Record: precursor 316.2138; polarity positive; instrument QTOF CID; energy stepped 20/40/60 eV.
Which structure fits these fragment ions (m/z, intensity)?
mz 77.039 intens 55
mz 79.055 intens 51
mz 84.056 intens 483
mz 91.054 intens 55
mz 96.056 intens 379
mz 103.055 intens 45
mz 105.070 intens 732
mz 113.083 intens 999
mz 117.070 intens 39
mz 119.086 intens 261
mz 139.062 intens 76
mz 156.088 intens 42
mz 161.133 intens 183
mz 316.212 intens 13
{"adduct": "[M+H]+", "formula": "C17H25N5O", "groups": "urea; benzene ring", "smiles": "Cc1ccccc1C(NC(=O)NCc1ncnn1C)C(C)(C)C"}
